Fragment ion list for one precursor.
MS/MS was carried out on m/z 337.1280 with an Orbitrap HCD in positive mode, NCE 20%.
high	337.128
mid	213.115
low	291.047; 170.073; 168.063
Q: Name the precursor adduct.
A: [M+H]+
Q: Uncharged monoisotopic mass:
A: 336.1209
Q: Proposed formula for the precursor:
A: C13H17F4N4O2+
Q: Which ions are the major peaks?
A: 213.115 C9H14FN4O+; 170.073 C7H9FN3O+
Q: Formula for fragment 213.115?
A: C9H14FN4O+
Q: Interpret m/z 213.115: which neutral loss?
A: C4H3F3O
Q: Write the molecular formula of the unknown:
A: C13H16F4N4O2
Q: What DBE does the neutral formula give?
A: 6
Q: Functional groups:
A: amide, piperazine, pyrimidine, trifluoromethyl, aryl fluoride
Q: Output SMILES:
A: Cc1nc(N2CCN(C(=O)CCC(F)(F)F)CC2)[nH]c(=O)c1F
